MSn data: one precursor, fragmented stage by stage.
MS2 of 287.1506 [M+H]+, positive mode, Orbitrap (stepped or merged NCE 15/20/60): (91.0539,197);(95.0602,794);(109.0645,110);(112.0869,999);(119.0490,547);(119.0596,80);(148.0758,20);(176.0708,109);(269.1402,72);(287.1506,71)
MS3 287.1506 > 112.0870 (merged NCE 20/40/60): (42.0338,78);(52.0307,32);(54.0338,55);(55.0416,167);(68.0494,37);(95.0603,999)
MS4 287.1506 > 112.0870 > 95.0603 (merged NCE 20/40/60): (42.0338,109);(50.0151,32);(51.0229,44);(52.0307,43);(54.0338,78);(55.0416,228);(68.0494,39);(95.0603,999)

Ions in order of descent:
C15H19N4O2+ -(C10H9NO2)-> C5H10N3+ -(H3N)-> C5H7N2+
Which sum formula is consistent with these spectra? C15H18N4O2. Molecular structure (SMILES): n1(C)ccc(CNC(=O)CNC(=O)c2ccc(C)cc2)n1.
